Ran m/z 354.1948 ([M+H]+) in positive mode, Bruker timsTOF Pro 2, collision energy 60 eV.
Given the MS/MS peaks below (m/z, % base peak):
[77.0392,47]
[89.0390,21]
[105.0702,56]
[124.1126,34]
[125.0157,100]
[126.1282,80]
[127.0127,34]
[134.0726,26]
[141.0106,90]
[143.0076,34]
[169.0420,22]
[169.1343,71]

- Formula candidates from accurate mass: C18H28ClN3O2 (+1.5 ppm), C16H27N5O2S (-2.9 ppm), C16H24FN5O3 (+3.4 ppm), C19H23N5O2 (+6.6 ppm); 35 CHNOPSFCl formulas within 10 ppm
- Which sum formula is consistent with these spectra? C18H28ClN3O2
- Notable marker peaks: 125.0157 = chlorobenzyl, 77.0392 = phenyl
- Elucidated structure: CCOc1cc(Cl)ccc1CNC(=O)NCC1CCCCN(C)C1
